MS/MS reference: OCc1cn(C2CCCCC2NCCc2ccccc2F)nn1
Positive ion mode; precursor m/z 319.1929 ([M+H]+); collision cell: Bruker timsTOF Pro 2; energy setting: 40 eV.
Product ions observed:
mass_to_charge:77.0388 | y:7; mass_to_charge:79.0543 | y:4; mass_to_charge:81.0701 | y:9; mass_to_charge:103.0548 | y:49; mass_to_charge:123.0612 | y:100; mass_to_charge:138.0722 | y:6; mass_to_charge:178.1033 | y:12; mass_to_charge:220.1496 | y:10
